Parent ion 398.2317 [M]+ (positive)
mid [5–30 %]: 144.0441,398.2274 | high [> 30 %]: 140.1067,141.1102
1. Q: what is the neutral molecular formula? C22H30N4O3
2. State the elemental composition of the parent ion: C22H30N4O3+
3. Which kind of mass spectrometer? Orbitrap ID-X
4. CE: 20% (normalized)
